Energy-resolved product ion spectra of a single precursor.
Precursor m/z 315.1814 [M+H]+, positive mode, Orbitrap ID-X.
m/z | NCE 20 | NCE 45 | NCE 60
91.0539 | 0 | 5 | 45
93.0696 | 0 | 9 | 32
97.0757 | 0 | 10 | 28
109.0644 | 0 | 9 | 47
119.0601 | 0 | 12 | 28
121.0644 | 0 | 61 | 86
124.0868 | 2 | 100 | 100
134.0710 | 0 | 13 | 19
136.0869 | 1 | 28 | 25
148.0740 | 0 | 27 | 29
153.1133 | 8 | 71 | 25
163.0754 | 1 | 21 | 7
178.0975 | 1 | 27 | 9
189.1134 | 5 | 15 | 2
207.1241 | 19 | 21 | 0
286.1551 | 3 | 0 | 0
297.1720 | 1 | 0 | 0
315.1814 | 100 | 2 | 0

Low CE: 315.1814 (C17H23N4O2+) most intense. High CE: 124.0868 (C6H10N3+) most intense.
Q: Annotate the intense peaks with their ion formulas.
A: 207.1241 C10H15N4O+; 189.1134 C10H13N4+; 178.0975 C9H12N3O+; 163.0754 C10H11O2+; 153.1133 C7H13N4+; 148.0740 C7H8N4+; 136.0869 C7H10N3+; 134.0710 C7H8N3+
Q: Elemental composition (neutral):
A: C17H22N4O2
Q: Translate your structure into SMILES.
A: Cc1cccc(OCCC(=O)Nc2cn[nH]c2C2CCNC2)c1
